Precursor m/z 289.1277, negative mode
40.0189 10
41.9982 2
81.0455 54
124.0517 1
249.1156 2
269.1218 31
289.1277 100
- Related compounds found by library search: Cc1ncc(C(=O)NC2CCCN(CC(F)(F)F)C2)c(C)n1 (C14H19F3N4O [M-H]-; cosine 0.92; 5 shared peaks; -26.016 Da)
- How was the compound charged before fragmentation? [M-H]-
- State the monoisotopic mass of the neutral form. 290.1354
- Formula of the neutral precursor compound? C12H17F3N4O
- What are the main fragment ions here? 269.1218 C12H15F2N4O-, 81.0455 C4H5N2-, 40.0189 C2H2N-
- Ring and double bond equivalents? 5
- Which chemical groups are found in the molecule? amide, tertiary amine, pyrrolidine, pyrazole, trifluoromethyl
- Propose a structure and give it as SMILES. Cc1cc(C(=O)NCC2CCN(CC(F)(F)F)C2)n[nH]1
- MS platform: Orbitrap ID-X
- CE: NCE 20/30/60 merged
